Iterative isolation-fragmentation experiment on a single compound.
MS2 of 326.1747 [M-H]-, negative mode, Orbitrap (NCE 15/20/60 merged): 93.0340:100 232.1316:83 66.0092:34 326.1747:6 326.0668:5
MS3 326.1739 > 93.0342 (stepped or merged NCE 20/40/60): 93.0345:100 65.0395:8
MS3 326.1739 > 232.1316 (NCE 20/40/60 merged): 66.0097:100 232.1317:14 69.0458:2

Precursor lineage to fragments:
C16H20N7O- -(C10H15N7)-> C6H5O-
C16H20N7O- -(C6H6O)-> C10H14N7-
FORMULA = C16H21N7O
SMILES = CCNc1nc(NCC)nc(N(C#N)CCOc2ccccc2)n1
